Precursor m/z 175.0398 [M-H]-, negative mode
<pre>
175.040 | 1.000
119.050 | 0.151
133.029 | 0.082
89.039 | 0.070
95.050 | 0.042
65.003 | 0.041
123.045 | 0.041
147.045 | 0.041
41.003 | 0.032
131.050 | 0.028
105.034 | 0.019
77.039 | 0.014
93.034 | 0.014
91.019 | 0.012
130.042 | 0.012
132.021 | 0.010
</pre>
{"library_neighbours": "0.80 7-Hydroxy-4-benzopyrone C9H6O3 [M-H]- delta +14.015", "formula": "C10H8O3", "neutral_losses": "CO (carbon monoxide) to 147.045", "class": "Coumarins and derivatives / Hydroxycoumarins", "np_class": "Shikimates and Phenylpropanoids / Coumarins", "name": "4-methylumbelliferone", "smiles": "Cc1cc(=O)oc2cc(O)ccc12", "instrument": "Orbitrap ID-X", "collision_energy": "NCE 20/45/60 merged"}
